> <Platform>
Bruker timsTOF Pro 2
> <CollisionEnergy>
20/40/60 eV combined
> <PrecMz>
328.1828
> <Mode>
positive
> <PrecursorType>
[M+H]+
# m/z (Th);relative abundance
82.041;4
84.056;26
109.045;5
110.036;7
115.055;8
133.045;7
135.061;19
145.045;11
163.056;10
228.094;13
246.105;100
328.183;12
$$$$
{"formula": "C19H22FN3O", "precursor_ion": "C19H23FN3O+", "groups": "amide, benzene ring, pyrazole, aryl fluoride", "smiles": "O=C(Nc1ccnn1C1CCCCC1)C1CC1c1cccc(F)c1", "name": "N-(1-cyclohexyl-1H-pyrazol-5-yl)-2-(3-fluorophenyl)cyclopropane-1-carboxamide"}
